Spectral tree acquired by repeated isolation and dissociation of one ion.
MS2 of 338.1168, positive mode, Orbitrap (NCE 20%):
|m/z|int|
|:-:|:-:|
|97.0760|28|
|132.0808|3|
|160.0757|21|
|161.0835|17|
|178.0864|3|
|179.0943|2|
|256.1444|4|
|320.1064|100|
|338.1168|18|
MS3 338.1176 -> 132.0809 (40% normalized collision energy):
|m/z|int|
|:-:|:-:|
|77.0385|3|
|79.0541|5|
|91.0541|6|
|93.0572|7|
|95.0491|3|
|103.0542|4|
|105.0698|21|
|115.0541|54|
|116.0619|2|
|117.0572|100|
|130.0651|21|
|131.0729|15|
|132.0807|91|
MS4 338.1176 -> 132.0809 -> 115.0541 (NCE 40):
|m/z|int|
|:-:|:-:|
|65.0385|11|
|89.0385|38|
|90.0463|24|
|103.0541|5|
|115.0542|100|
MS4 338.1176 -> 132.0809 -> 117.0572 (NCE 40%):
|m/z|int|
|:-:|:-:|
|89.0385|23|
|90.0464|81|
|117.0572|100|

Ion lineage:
C15H20N3O4S+ -(C6H10N2O4S)-> C9H10N+ -(H3N)-> C9H7+
C15H20N3O4S+ -(C6H10N2O4S)-> C9H10N+ -(CH3)-> C8H7N+
ADDUCT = [M+H]+
FORMULA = C15H19N3O4S
SMILES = Cc1cnn(C)c1S(=O)(=O)Nc1ccc(CCCC(=O)O)cc1
